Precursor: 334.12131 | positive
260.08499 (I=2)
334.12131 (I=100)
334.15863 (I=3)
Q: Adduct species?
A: [M+H]+
Q: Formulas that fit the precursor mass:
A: C13H17F2N3O5 (+1.2 ppm), C10H22Cl2FN5O2 (+1.7 ppm), C16H19N3O3S (-2.0 ppm), C12H22ClF2NO5 (-4.3 ppm); 35 CHNOPSFCl formulas within 5 ppm
Q: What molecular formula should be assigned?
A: C16H19N3O3S
Q: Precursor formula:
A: C16H20N3O3S+
Q: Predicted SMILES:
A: CCOC(=O)C1CCc2sc3ncnc(N4CCOCC4)c3c21
Q: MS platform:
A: Orbitrap ID-X
Q: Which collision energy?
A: NCE 20
